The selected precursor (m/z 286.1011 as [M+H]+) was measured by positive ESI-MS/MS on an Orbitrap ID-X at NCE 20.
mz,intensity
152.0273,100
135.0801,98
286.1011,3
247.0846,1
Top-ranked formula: C15H15N3OS
Label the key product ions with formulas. 152.0273 C6H6N3S+; 135.0801 C9H11O+
What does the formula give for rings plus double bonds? 10
Q: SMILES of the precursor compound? COc1ccc(C(C)Nc2ncnc3sccc23)cc1
